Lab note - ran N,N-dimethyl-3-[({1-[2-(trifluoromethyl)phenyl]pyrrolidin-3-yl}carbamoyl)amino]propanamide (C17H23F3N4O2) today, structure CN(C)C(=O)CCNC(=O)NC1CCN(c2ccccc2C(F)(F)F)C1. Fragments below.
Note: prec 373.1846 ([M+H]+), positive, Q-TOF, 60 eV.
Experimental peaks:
72.045  41% / 88.076  6% / 100.076  100% / 127.036  10% / 143.082  7% / 145.027  47% / 148.057  7% / 152.031  4% / 154.047  14% / 154.066  18% / 166.047  8% / 172.038  74% / 172.057  11% / 174.072  15% / 192.063  6% / 194.078  40% / 212.069  8% / 214.085  90% / 237.084  5% / 257.090  5%
